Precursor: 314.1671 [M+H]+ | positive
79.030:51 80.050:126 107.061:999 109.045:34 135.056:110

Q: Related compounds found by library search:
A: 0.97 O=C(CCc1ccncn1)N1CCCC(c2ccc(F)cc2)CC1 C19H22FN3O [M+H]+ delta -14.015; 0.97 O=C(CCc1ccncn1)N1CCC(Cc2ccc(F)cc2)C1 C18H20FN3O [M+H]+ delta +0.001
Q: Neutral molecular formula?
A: C18H20FN3O
Q: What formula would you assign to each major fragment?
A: 135.056 C7H7N2O+, 107.061 C6H7N2+, 80.050 C5H6N+
Q: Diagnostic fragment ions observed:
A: 109.045 = fluorobenzyl
Q: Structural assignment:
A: O=C(CCc1ccncn1)N1CCCCC1c1ccc(F)cc1
Q: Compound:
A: 1-[2-(4-fluorophenyl)piperidin-1-yl]-3-(pyrimidin-4-yl)propan-1-one
Q: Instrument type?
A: Bruker timsTOF Pro 2
Q: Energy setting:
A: 60 eV
Q: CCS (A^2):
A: 175.8
